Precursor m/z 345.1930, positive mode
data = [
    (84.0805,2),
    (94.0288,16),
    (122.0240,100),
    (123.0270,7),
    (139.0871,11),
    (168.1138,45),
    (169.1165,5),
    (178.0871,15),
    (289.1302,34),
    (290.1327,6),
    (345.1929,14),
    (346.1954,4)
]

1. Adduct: [M+H]+
2. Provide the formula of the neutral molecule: C18H24N4O3
3. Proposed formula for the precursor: C18H25N4O3+
4. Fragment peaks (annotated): 289.1302 C14H17N4O3+; 178.0871 C10H12NO2+; 168.1138 C8H14N3O+; 139.0871 C7H11N2O+; 122.0240 C6H4NO2+; 94.0288 C5H4NO+
5. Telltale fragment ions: 84.0805 = tetrahydropyridinium (piperidine type)
6. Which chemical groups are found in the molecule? amide, pyridine, piperidine
7. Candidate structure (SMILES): c1(C(=O)N2CCCC(c3nc(C)no3)C2)ccc(OCC(C)C)nc1
8. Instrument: Bruker timsTOF Pro 2
9. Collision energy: 20/40/60 eV combined
10. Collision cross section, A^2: 187.6
